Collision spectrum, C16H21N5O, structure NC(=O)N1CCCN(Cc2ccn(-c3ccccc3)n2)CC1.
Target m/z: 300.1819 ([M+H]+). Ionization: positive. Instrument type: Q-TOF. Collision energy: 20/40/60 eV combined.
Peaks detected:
HIGH, above 30% of base peak: 257.1776, 157.0770 | MID, 5-30%: 130.0660, 117.0581, 116.0505 | LOW, below 5%: 77.0396, 300.1830, 103.0554, 156.0689
Ion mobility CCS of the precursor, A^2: 168.8
